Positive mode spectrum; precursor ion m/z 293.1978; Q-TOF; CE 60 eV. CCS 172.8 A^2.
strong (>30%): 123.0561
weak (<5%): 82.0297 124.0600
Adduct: [M+H]+
Formula: C15H24N4O2
Precursor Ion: C15H25N4O2+
Fragments: 123.0561 C6H7N2O+; 82.0297 C4H4NO+
Groups: amide, lactam, piperazine, pyrazole
Smiles: C(=O)(c1cn(C)nc1C)N1CCN(CC(C)C)C(=O)C1C
Name: 4-(1,3-dimethyl-1H-pyrazole-4-carbonyl)-3-methyl-1-(2-methylpropyl)piperazin-2-one
